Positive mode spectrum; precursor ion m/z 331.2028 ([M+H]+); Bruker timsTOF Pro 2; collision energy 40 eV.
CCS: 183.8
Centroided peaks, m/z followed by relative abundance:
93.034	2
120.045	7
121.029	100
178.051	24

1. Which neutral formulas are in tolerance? C14H29F3N2OS (+0.8 ppm), C12H26N8OS (+1.5 ppm), C19H26N2O3 (+3.6 ppm), C12H23FN8O2 (+8.2 ppm); 26 CHNOPSFCl formulas within 10 ppm
2. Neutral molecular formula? C19H26N2O3
3. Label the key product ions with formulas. 178.051 C9H8NO3+, 121.029 C7H5O2+, 120.045 C7H6NO+
4. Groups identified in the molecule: amide; benzene ring
5. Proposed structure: CC1CCC(N(C(=O)c2ccc(OCC(N)=O)cc2)C2CC2)CC1
